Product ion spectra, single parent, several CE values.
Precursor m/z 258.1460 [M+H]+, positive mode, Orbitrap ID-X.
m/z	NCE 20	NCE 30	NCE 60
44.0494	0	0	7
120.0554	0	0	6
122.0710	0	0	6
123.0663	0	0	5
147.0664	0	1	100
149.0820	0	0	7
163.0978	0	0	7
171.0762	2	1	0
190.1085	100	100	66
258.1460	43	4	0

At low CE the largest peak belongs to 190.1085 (C9H12N5+); by high CE, 147.0664 (C7H7N4+) is largest.
{"fragments": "190.1085 C9H12N5+; 147.0664 C7H7N4+", "formula": "C12H15N7", "smiles": "c1cnn(CCNc2nc(C)nc3c2cnn3C)c1"}
